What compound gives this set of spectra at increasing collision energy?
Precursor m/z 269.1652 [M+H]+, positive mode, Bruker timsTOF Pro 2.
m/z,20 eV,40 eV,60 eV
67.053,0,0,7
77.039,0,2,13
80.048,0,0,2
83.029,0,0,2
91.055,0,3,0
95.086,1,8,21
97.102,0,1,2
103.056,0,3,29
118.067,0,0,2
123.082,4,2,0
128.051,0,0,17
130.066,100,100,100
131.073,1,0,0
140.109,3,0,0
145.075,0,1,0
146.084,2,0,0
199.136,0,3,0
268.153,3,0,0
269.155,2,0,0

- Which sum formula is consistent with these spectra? C17H20N2O
- SMILES: O=C(NCc1cc2ccccc2[nH]1)C1CC2CCC1C2
